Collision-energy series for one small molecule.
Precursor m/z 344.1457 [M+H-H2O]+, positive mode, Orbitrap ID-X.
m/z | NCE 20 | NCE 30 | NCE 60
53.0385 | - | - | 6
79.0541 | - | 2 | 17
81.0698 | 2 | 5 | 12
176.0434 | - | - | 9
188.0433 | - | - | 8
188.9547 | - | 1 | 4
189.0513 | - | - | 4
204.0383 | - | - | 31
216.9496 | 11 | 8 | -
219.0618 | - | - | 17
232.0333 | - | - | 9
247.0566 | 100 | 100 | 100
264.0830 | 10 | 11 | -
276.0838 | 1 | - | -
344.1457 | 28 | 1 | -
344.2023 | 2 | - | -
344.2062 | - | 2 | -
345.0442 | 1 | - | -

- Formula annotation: C20H21F2NO3
- SMILES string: COc1ccc(-c2ccc(C(=O)NCCC3(O)CCC3)c(F)c2)c(F)c1
